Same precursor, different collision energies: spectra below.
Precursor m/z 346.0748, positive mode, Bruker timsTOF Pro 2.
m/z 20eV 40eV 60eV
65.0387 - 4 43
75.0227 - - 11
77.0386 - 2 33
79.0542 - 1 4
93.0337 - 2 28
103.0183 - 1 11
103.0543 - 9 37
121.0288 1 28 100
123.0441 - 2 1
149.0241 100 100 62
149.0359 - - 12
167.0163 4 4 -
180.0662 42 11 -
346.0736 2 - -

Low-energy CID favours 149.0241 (C8H5O3+), whereas high-energy CID favours 121.0288 (C7H5O2+).
{"adduct": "[M+H]+", "fragments": "180.0662 C9H10NO3+, 149.0241 C8H5O3+, 121.0288 C7H5O2+, 103.0543 C8H7+, 103.0183 C7H3O+, 93.0337 C6H5O+, 77.0386 C6H5+, 75.0227 C6H3+", "formula": "C17H15NO5S", "name": "4-[(1,1-dioxo-2,3-dihydro-1lambda6-benzothiophen-3-yl)(methyl)carbamoyl]benzoic acid", "smiles": "c1(C(=O)O)ccc(C(=O)N(C)C2CS(=O)(=O)c3ccccc32)cc1"}
